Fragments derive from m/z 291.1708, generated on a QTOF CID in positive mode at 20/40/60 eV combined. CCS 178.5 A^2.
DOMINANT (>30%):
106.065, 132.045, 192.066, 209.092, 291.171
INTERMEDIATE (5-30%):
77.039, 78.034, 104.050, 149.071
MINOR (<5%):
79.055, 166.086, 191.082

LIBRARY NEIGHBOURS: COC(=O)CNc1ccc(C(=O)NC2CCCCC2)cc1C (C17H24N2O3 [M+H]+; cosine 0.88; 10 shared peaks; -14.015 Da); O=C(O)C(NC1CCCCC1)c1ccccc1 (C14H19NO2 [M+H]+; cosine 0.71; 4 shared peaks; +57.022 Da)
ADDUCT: [M+H]+
FORMULA: C16H22N2O3
FRAGMENTS: 209.092 C10H13N2O3+, 192.066 C10H10NO3+, 132.045 C8H6NO+, 106.065 C7H8N+, 104.050 C7H6N+
SMILES: COC(=O)CNc1ccc(C(=O)NC2CCCCC2)cc1
